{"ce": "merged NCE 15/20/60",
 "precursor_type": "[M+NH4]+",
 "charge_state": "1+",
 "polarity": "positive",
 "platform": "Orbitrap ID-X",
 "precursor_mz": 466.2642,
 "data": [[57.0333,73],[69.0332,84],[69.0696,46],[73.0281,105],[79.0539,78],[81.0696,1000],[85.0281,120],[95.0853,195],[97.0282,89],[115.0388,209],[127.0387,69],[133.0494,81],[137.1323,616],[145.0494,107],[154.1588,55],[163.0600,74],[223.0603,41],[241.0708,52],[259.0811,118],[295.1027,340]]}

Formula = C21H36O10
Np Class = Terpenoids > Monoterpenoids > Acyclic monoterpenoids
Smiles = C=CC(C)(CCC=C(C)C)OC1OC(COC2OCC(O)C(O)C2O)C(O)C(O)C1O
Name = (R)-Linalyl beta-vicianoside
Reported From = Vincetoxicum mongolicum
